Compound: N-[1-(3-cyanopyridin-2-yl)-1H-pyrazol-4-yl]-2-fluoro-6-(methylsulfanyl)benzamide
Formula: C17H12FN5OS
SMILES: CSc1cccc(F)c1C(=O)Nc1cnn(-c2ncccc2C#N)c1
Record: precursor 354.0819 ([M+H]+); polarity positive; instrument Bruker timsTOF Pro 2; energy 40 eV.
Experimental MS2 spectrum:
141.0177;15 = C7H6FS+|153.9890;7|169.0124;100 = C8H6FOS+
Ion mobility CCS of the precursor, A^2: 184.5
